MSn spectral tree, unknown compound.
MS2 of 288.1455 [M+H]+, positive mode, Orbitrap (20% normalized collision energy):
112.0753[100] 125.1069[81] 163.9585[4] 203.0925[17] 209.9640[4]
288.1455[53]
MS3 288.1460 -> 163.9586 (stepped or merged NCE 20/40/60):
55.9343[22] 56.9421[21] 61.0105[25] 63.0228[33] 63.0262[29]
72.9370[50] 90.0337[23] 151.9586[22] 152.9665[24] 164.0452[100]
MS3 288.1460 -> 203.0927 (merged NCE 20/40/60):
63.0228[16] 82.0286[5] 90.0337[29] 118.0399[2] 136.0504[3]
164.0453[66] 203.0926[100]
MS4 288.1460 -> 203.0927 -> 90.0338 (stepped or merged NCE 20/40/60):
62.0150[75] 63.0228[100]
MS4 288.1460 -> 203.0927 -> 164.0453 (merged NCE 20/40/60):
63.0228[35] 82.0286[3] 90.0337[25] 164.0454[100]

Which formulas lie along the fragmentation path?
C14H18N5O2+ -(C4H7NO)-> C10H11N4O+
Formula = C14H17N5O2
Smiles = CN(CCN1CCCC1=O)C(=O)c1cccc2ncnn12
